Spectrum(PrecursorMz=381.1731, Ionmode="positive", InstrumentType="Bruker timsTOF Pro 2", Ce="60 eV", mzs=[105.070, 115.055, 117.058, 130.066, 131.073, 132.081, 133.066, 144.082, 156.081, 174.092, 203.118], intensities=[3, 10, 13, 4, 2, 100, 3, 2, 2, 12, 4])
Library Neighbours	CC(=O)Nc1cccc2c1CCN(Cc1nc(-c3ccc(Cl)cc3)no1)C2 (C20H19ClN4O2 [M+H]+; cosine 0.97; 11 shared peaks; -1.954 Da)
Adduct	[M+H]+
Formula	C21H21FN4O2
Smiles	C1c2cccc(NC(C)=O)c2CCN1Cc1nc(-c2ccc(F)c(C)c2)no1
